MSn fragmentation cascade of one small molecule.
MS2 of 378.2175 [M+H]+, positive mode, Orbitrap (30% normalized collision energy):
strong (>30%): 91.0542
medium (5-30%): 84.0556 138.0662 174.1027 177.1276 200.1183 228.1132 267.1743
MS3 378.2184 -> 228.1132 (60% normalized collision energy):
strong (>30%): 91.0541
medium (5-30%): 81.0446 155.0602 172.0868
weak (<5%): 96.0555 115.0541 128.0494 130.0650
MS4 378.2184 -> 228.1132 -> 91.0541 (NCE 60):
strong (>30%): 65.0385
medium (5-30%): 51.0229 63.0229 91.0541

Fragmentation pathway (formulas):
C23H28N3O2+ -(C10H14O)-> C13H14N3O+ -(C6H7N3O)-> C7H7+
{"formula": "C23H27N3O2", "smiles": "c1cccc(Cn2nccc2NC(=O)C(C)Oc2cc(C)ccc2C(C)C)c1"}
